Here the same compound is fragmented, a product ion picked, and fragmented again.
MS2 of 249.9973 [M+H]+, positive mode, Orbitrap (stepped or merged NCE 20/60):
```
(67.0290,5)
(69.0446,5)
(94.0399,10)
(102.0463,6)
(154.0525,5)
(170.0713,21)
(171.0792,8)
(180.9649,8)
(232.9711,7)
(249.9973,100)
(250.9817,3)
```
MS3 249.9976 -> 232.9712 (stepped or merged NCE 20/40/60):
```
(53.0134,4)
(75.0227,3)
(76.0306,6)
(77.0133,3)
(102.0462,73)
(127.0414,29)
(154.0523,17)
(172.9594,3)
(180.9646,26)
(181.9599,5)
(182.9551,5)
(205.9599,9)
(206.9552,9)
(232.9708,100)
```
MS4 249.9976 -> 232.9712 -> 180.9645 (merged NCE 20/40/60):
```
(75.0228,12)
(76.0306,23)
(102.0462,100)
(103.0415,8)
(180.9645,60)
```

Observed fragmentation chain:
C10H9BrN3+ -(H3N)-> C10H6BrN2+ -(C2N2)-> C8H6Br+
{"formula": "C10H8BrN3", "smiles": "Nc1nccc(-c2ccc(Br)cc2)n1"}
